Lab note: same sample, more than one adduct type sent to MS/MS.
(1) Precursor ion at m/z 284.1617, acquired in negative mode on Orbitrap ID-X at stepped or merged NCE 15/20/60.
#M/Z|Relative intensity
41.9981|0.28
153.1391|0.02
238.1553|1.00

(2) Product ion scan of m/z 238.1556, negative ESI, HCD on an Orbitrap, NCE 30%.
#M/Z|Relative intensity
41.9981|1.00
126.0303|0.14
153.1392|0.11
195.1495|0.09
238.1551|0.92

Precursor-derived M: 239.1635 from 284.1617 as [M+HCOO]-, 239.1629 from 238.1556 as [M-H]-.
formula	C12H21N3O2
fragments	from the [M+HCOO]- precursor, 238.1553 C12H20N3O2-, 41.9981 CNO-
class	Organoheterocyclic compounds > Diazines > Pyrimidines and pyrimidine derivatives
smiles	CCCCCCCCNc1cc(=O)[nH]c(=O)[nH]1
